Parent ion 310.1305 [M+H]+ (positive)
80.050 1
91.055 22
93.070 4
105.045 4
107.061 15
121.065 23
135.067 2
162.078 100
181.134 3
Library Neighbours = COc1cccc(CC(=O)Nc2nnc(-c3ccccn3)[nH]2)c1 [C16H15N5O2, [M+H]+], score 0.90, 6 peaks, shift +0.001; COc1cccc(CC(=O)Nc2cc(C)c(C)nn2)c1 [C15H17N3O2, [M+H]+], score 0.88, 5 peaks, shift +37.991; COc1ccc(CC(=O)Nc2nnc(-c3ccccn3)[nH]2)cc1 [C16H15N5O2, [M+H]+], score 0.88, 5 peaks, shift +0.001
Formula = C16H15N5O2
Fragments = 162.078 C7H8N5+, 121.065 C8H9O+, 91.055 C7H7+
Smiles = c1ccc(CC(=O)Nc2nnc(-c3ccccn3)[nH]2)c(OC)c1
Instrument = Bruker timsTOF Pro 2
Collision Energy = 40 eV
Ccs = 175.5
